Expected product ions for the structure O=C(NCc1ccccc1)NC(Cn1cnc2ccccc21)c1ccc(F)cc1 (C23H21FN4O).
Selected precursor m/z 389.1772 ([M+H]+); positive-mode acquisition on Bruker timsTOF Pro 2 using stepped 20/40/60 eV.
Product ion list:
389.1787[41];271.1249[100];138.0723[100];121.0454[6];119.0639[8];118.0658[30];101.0390[4];91.0548[77]
